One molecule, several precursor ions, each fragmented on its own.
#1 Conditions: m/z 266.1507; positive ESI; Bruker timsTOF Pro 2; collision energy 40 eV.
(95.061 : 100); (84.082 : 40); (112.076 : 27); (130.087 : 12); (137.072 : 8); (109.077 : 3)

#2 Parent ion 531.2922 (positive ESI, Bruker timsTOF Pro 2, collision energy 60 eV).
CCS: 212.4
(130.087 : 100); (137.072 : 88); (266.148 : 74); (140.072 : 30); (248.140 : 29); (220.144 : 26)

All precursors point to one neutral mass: 265.1434 from 266.1507 as [M+H]+, 265.1425 from 531.2922 as [2M+H]+.
1. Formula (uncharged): C13H19N3O3
2. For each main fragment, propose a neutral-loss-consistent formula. from the [2M+H]+ precursor, 266.148 C13H20N3O3+, 248.140 C13H18N3O2+, 140.072 C7H10NO2+, 137.072 C7H9N2O+, 130.087 C6H12NO2+
3. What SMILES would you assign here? Cn1cc(CCC(=O)N2CCCC(C(=O)O)C2)cn1
